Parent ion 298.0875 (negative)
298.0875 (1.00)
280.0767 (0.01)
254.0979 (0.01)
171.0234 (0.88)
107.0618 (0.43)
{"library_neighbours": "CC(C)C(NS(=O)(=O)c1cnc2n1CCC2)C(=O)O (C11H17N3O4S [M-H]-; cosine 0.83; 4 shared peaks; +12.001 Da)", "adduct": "[M-H]-", "formula": "C12H17N3O4S", "smiles": "c1nc2n(c1S(=O)(=O)N1CCCCC1C(=O)O)CCC2", "name": "1-{5H,6H,7H-pyrrolo[1,2-a]imidazole-3-sulfonyl}piperidine-2-carboxylic acid", "instrument": "Bruker timsTOF Pro 2", "collision_energy": "stepped 20/40/60 eV", "ccs": "164.5"}
